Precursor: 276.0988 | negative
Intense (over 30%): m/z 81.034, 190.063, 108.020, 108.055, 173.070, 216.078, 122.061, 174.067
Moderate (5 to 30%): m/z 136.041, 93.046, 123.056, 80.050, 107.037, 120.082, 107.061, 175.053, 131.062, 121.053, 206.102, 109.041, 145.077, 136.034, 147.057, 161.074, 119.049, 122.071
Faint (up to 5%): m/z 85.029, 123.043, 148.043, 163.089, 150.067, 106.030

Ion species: [M-H]-
Determine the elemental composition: C13H15N3O4
Assign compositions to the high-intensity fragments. 216.078 C11H10N3O2-; 190.063 C9H8N3O2-; 174.067 C9H8N3O-; 136.041 C7H6NO2-; 122.061 C7H8NO-; 108.020 C4H2N3O-; 93.046 C5H5N2-; 81.034 C5H5O-
In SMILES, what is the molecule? c1(C)cc(C(=O)Nc2cnn(C(C)(C)C(=O)O)c2)co1
MS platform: Bruker timsTOF Pro 2
Energy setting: 40 eV
CCS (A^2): 176.1
